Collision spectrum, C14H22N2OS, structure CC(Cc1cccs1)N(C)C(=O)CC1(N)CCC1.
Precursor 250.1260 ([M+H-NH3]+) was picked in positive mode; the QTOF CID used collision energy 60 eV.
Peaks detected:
s [> 30 %]: 97.011. m [5–30 %]: 79.054,91.054. w [≤ 5 %]: 68.980,81.070,110.019.
CCS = 151.4
